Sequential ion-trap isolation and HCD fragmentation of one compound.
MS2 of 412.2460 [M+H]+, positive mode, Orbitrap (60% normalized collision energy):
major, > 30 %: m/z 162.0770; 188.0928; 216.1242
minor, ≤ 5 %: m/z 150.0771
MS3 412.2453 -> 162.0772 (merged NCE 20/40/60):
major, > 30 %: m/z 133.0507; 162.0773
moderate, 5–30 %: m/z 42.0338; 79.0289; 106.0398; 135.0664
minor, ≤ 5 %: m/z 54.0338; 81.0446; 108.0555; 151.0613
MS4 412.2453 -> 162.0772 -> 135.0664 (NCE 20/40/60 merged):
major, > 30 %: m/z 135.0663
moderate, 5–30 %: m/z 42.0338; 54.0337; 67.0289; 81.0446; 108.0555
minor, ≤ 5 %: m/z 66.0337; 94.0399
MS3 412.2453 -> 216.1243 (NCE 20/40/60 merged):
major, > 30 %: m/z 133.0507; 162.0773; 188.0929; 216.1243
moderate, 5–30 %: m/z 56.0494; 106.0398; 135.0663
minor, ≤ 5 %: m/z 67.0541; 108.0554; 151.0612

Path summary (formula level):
C21H30N7O2+ -(C14H22N2O2)-> C7H8N5+ -(CHN)-> C6H7N4+
C21H30N7O2+ -(C10H16N2O2)-> C11H14N5+
{"formula": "C21H29N7O2", "smiles": "CC(=O)N1CCN(CC#CCOC2CCN(c3ncnc4c3ncn4C)CC2)CC1", "name": "1-[4-(4-{[1-(9-methyl-9H-purin-6-yl)piperidin-4-yl]oxy}but-2-yn-1-yl)piperazin-1-yl]ethan-1-one"}
